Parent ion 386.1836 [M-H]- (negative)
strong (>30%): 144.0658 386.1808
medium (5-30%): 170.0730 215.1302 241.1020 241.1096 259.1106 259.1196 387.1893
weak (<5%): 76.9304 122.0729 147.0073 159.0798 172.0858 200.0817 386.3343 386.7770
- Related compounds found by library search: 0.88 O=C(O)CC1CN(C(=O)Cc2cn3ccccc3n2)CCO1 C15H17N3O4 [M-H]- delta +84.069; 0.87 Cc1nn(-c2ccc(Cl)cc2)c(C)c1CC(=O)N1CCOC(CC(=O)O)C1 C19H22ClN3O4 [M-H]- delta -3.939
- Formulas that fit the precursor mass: C10H27FN9O4P (+0.3 ppm), C19H25N5O4 (+0.6 ppm), C22H27ClFN3 (+8.1 ppm); 70 CHNOPSFCl formulas within 10 ppm
- What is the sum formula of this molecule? C19H25N5O4
- Key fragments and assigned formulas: 241.1096 C13H13N4O-, 215.1302 C12H15N4-, 170.0730 C10H8N3-, 144.0658 C6H10NO3-
- From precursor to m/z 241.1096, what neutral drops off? C6H11NO3
- SMILES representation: Cc1cc(C)nc(-n2nc(C)c(CC(=O)N3CCOC(CC(=O)O)C3)c2C)n1
- Instrument: Bruker timsTOF Pro 2
- Collision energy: stepped 20/40/60 eV
- CCS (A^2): 210.6
